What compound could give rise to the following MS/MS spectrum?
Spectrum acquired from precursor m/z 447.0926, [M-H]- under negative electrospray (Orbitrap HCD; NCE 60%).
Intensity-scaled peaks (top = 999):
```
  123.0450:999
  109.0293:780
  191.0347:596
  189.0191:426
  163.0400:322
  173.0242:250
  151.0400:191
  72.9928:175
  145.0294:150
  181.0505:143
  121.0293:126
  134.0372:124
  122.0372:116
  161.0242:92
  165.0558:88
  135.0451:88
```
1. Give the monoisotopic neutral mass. 448.1006
2. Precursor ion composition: C21H19O11-
3. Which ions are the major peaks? 191.0347 C10H7O4-; 189.0191 C10H5O4-; 173.0242 C10H5O3-; 163.0400 C9H7O3-; 151.0400 C8H7O3-; 123.0450 C7H7O2-; 109.0293 C6H5O2-; 72.9928 C2HO3-
4. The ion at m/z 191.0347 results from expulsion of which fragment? C11H12O7
5. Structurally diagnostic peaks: 163.0400 = coumarate
6. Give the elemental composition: C21H20O11
7. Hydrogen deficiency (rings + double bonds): 12
8. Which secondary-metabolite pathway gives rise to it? Shikimates and Phenylpropanoids; Phenylpropanoids (C6-C3); Cinnamic acids and derivatives
9. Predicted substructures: carboxylic acid, ester, phenol, alcohol, methoxy, benzene ring
10. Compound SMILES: c1(C=CC(=O)OC(C(=O)O)C(O)(Cc2ccc(O)c(O)c2)C(=O)O)ccc(OC)c(O)c1
11. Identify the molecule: Cimicifugic acid B
12. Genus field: Actaea
